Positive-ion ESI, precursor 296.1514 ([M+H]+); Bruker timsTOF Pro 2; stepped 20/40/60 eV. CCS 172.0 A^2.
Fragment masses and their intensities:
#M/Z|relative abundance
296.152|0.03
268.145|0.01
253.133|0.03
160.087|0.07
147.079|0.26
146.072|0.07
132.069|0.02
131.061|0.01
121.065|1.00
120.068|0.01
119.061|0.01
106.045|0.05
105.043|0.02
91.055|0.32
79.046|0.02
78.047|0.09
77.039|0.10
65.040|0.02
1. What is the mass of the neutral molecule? 295.1433
2. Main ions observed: 121.065 C8H9O+, 91.055 C7H7+, 78.047 C6H6+, 77.039 C6H5+
3. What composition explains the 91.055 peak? C7H7+
4. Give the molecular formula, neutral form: C16H17N5O
5. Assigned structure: COc1cccc(CNc2cccc(-n3nnnc3C)c2)c1
6. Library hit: N-[(3-methoxyphenyl)methyl]-3-(5-methyl-1H-1,2,3,4-tetrazol-1-yl)aniline
